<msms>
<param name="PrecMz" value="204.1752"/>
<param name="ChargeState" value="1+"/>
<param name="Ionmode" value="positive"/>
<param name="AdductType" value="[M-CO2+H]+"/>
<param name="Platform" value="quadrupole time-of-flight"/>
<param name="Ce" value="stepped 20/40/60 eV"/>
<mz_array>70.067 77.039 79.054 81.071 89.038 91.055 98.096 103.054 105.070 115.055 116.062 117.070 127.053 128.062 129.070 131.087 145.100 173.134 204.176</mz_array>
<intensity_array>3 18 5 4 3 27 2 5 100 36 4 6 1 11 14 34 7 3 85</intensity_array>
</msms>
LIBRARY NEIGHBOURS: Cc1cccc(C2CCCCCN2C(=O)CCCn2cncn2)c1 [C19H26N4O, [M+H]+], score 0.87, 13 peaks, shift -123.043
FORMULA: C15H21NO2
FRAGMENTS: 131.087 C10H11+; 115.055 C9H7+; 105.070 C8H9+; 91.055 C7H7+; 77.039 C6H5+
SMILES: Cc1cccc(C2CCCCCN2CC(=O)O)c1
